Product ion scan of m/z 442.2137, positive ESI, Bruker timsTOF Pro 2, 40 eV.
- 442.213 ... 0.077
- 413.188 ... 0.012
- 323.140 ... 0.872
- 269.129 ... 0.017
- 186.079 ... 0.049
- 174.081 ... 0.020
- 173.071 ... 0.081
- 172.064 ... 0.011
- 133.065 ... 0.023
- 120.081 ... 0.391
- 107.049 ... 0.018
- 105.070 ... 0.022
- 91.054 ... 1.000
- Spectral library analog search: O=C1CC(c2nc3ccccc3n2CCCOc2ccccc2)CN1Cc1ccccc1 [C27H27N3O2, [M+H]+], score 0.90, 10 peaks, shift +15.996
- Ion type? [M+H]+
- Chemical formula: C27H27N3O3
- what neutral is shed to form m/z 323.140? C8H9N
- Are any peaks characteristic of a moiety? 91.054 = benzyl/tropylium
- Structure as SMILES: N1(Cc2ccccc2)CC(c2nc3ccccc3n2CC(O)COc2ccccc2)CC1=O
